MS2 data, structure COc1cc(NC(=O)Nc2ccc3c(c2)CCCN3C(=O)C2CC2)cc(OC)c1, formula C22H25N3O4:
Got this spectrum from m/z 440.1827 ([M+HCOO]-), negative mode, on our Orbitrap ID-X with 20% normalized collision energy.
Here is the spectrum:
s 30-100%: [215.1172]
m 5-30%: [394.1750, 152.0704]
